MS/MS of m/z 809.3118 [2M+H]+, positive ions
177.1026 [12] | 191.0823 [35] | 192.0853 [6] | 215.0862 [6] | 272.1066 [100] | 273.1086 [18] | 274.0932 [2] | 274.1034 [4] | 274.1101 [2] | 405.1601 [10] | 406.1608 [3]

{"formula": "C19H24N4O4S", "groups": "amide; sulfonamide; urea; benzene ring", "smiles": "CNS(=O)(=O)Cc1ccc(CNC(=O)CNC(=O)NCc2ccccc2)cc1", "instrument": "Bruker timsTOF Pro 2", "collision_energy": "40 eV", "ccs": "268.4"}
